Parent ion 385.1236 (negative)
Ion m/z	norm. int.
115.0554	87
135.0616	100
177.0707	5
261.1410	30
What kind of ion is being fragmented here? [M+HCOO]-. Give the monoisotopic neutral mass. 340.1257. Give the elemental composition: C16H21FN2O3S. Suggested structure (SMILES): CS(=O)(=O)N1CCCC(NC(=O)CC=Cc2ccccc2F)C1. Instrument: Bruker timsTOF Pro 2. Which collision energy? 40 eV. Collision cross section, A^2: 191.4.
